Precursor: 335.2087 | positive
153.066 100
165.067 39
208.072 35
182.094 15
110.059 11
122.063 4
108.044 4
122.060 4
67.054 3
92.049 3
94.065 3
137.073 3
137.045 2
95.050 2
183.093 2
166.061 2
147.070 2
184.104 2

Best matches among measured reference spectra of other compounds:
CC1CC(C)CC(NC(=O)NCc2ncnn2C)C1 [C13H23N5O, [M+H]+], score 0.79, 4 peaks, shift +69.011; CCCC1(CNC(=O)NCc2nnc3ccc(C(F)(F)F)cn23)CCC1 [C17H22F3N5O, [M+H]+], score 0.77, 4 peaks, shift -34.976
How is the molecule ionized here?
[M+H]+
Monoisotopic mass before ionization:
334.2005
Candidate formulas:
C16H31ClN2O3 (-2.7 ppm), C17H26N4O3 (+2.8 ppm), C14H27F5N2O (-8.8 ppm); 19 CHNOPSFCl formulas within 10 ppm
Elemental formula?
C17H26N4O3
Can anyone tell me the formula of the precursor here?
C17H27N4O3+
Canonical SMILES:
O=C(NC1CCCCCCC1)N1CCC(c2cc(=O)[nH]c(=O)[nH]2)C1
Which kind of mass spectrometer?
Bruker timsTOF Pro 2
CE:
40 eV
CCS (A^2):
185.3
